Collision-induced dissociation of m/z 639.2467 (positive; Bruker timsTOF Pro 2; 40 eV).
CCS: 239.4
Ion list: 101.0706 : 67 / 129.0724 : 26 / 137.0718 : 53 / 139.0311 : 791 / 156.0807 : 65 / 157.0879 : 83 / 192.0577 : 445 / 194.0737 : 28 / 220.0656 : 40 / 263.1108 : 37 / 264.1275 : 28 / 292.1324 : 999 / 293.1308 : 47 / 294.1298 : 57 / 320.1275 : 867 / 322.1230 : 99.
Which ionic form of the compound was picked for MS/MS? [2M+H]+
Determine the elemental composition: C15H18ClN5O
Note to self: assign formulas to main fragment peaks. 320.1275 C15H19ClN5O+; 292.1324 C14H19ClN5+; 139.0311 C8H8Cl+; 101.0706 C4H9N2O+
Any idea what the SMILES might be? Cc1cc(Cl)ccc1Cn1cc(CN2CCNC(=O)C2)nn1
